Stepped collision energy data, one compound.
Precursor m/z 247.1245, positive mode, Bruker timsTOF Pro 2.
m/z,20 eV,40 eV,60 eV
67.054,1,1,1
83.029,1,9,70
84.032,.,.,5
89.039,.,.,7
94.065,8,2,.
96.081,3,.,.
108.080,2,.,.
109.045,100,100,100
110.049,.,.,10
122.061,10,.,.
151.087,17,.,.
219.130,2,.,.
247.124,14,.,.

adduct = [M+H]+
fragments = 151.087 C8H11N2O+, 122.061 C7H8NO+, 109.045 C7H6F+
formula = C14H15FN2O
smiles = N#CC1(C(=O)NCc2ccccc2F)CCCC1
